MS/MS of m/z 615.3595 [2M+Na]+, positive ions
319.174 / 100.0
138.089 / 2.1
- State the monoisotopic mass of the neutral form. 296.1848
- Empirical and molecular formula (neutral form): C14H24N4O3
- Main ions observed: 319.174 C14H24N4NaO3+
- Translate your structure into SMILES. CC(C)c1noc(CCNC(=O)N2CC(C)C(CO)C2)n1
- MS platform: Bruker timsTOF Pro 2
- CE: stepped 20/40/60 eV
- Collision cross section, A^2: 243.7
